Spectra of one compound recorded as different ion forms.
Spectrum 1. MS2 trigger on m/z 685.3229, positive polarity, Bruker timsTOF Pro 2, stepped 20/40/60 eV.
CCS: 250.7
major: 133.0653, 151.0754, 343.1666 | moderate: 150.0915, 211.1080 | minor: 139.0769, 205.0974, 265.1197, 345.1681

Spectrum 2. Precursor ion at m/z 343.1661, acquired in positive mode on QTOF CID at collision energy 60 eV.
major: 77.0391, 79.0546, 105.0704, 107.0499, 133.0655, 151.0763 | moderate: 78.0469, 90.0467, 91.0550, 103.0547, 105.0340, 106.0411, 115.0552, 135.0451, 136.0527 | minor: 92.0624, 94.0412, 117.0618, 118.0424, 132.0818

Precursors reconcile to 342.1578 from 685.3229 as [2M+H]+; 342.1588 from 343.1661 as [M+H]+.
Best-fit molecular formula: C19H22N2O4
What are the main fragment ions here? from the [M+H]+ precursor, 151.0763 C9H11O2+; 133.0655 C9H9O+; 107.0499 C7H7O+; 105.0704 C8H9+; 79.0546 C6H7+
Putative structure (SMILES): COc1ccc(CNC(=O)NC2c3ccccc3CC2O)cc1OC
